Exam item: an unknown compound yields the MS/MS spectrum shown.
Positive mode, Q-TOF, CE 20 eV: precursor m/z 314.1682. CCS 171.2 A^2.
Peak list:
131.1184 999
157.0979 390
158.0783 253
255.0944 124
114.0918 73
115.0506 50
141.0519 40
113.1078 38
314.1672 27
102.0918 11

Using [M+H]+, the arithmetic 314.1682 - 1.0073 gives 313.1609 Da for M.
Exam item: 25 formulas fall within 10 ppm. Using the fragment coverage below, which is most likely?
C10H19N9O3 -0.5 ppm, 79%
C15H21F2N3O2 +2.4 ppm, 100%
C14H23N3O5 -9.1 ppm, 79%
Looks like C15H21F2N3O2 is the answer: fragments fit, +2.4 ppm, RDBE 6.
Product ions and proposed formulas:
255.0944 C12H13F2N2O2+, loss of C3H9N
158.0783 C8H10F2N+, loss of C7H12N2O2
157.0979 C7H13N2O2+, loss of C8H9F2N
141.0519 C8H7F2+, loss of C7H15N3O2
131.1184 C6H15N2O+, loss of C9H7F2NO
115.0506 C4H7N2O2+, loss of C11H15F2N
114.0918 C6H12NO+, loss of C9H10F2N2O
Each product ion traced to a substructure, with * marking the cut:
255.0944 *C(=O)CCNC(=O)NCCc1cccc(F)c1F
158.0783 *NCCc1cccc(F)c1F
157.0979 *C(=O)NCCC(=O)NC(C)C
141.0519 *CCc1cccc(F)c1F
The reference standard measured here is 3-({[2-(2,3-difluorophenyl)ethyl]carbamoyl}amino)-N-(propan-2-yl)propanamide, C15H21F2N3O2, c1(F)c(F)cccc1CCNC(=O)NCCC(=O)NC(C)C.
